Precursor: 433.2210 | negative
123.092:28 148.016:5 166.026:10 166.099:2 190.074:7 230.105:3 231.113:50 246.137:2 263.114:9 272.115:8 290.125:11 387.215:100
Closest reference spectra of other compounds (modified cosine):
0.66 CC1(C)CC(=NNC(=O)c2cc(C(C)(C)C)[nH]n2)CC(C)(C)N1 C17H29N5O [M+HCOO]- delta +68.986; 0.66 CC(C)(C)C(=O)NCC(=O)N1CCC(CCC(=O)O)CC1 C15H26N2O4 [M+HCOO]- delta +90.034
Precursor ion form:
[M+HCOO]-
Formula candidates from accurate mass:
C10H30FN10O3P (+1.0 ppm), C19H28N6O3 (+1.3 ppm), C17H35F2O5P (+9.7 ppm), C16H30ClFN8 (-9.8 ppm); 63 CHNOPSFCl formulas within 10 ppm
State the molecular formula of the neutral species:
C19H28N6O3
Which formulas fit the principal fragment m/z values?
387.215 C19H27N6O3-, 272.115 C13H14N5O2-, 263.114 C12H15N4O3-, 190.074 C8H8N5O-, 148.016 C6H2N3O2-, 123.092 C7H11N2-
Neutral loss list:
CH2O2 (formic acid from the adduct) to 387.215
SMILES:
CC1CN(C(=O)Cn2cc(NC(=O)c3cnn(C(C)(C)C)c3)cn2)CC(C)O1
Which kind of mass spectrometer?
Bruker timsTOF Pro 2
Which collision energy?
40 eV
Collision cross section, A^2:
219.2
